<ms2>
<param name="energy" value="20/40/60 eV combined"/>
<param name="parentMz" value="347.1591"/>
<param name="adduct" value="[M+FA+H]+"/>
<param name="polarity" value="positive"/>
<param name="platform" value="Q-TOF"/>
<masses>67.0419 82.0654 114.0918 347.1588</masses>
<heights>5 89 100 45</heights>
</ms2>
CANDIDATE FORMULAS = C13H24F3O2P (-0.9 ppm), C17H20N2O3 (-3.5 ppm), C13H16N8O (+5.5 ppm), C10H20N8OS (-5.8 ppm); 32 CHNOPSFCl formulas within 10 ppm
FORMULA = C17H20N2O3
PRECURSOR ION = C18H23N2O5+
FRAGMENTS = 114.0918 C6H12NO+, 82.0654 C5H8N+, 67.0419 C4H5N+
NAME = 5-{1-[(2,3-dihydro-1,4-benzodioxin-2-yl)methyl]pyrrolidin-2-yl}-3-methyl-1,2-oxazole
SMILES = Cc1cc(C2CCCN2CC2COc3ccccc3O2)on1
